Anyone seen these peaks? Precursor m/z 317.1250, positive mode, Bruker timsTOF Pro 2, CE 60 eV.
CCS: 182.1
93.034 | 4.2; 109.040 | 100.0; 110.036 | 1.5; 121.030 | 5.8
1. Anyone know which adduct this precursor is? [M+H]+
2. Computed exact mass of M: 316.1172
3. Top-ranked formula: C15H16N4O4
4. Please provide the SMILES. C(=O)(O)CCNC(=O)c1ccc(NC(=O)c2ccnn2C)cc1
